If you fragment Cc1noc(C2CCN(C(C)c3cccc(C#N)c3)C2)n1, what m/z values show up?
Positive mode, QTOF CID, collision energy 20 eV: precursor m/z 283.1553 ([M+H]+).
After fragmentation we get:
#mass	norm. int.
283.1563	19
154.0982	100
152.0826	3
130.0658	73
125.0716	11
103.0551	3
98.0608	7
CCS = 171.7
